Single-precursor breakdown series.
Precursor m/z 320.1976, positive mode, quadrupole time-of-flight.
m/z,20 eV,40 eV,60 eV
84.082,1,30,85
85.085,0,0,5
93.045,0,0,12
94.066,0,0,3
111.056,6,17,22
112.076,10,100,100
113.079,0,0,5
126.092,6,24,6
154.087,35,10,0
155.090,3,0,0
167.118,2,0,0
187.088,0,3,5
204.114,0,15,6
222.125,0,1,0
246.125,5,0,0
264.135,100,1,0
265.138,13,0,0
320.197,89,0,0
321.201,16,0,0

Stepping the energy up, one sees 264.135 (C13H18N3O3+) lose its lead to 112.076 (C6H10NO+).
1. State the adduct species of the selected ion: [M+H]+
2. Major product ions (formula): 264.135 C13H18N3O3+; 204.114 C11H14N3O+; 154.087 C8H12NO2+; 126.092 C7H12NO+; 112.076 C6H10NO+; 111.056 C5H7N2O+; 93.045 C5H5N2+; 84.082 C5H10N+
3. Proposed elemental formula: C17H25N3O3
4. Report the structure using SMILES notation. CC(=O)N1CCCC(C(=O)Nc2ccc(OCC(C)C)nc2)C1
